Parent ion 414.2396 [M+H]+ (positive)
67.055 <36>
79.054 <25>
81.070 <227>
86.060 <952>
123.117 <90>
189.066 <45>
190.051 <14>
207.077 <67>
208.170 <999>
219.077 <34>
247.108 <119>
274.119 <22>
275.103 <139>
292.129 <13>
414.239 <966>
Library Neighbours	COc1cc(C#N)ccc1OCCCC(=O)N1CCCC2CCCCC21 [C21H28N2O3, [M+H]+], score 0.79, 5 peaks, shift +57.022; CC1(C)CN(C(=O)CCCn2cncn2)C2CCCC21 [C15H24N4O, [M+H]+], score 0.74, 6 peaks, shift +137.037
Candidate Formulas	C18H34F3N3O2S (-0.1 ppm), C23H31N3O4 (+2.1 ppm), C21H33F2N3OS (+2.6 ppm), C18H32ClN7O2 (+4.2 ppm), C16H36FN5O2S2 (+7.0 ppm); 68 CHNOPSFCl formulas within 10 ppm
Formula	C23H31N3O4
Fragments	208.170 C13H22NO+; 86.060 C4H8NO+; 81.070 C6H9+
Smiles	COc1cc2ncn(CCCC(=O)NC(C)C3CC4CCC3C4)c(=O)c2cc1OC
Name	N-(1-{bicyclo[2.2.1]heptan-2-yl}ethyl)-4-(6,7-dimethoxy-4-oxo-3,4-dihydroquinazolin-3-yl)butanamide
Instrument	Bruker timsTOF Pro 2
Collision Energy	20/40/60 eV combined
Ccs	202.9
